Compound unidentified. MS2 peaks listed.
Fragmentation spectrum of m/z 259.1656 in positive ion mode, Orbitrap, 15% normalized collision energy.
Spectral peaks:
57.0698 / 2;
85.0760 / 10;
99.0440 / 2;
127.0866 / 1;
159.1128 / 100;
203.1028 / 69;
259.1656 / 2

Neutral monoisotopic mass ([M+H]+): 259.1656 - 1.0073 = 258.1583 Da
Searched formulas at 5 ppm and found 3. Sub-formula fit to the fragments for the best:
C12H22N2O4 +1.4 ppm, 100%
C13H18N6 -3.8 ppm, 6%
C15H21F3 -4.7 ppm, 1%
Assigning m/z 159.1128 as C7H15N2O2+ works for C12H22N2O4; the same peak has no subformula in C13H18N6.
Result: C12H22N2O4 explains the most MS/MS signal at +1.4 ppm, RDBE 3.
Interpretation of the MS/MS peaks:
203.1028 C8H15N2O4+, loss of butene (C4H8)
159.1128 C7H15N2O2+, loss of a Boc group, as isobutene + CO2 (C5H8O2)
85.0760 C4H9N2+, loss of C8H14O4
Verdict: COC(=O)CC1CNCCN1C(=O)OC(C)(C)C (formula C12H22N2O4).
